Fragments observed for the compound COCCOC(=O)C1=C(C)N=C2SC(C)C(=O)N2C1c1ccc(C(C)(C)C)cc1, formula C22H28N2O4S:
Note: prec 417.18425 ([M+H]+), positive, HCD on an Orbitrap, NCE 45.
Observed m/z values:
155.04910|100 / 211.11224|53 / 57.06960|22 / 131.02730|6 / 313.13757|6 / 341.13232|6 / 59.04898|5 / 285.07117|4
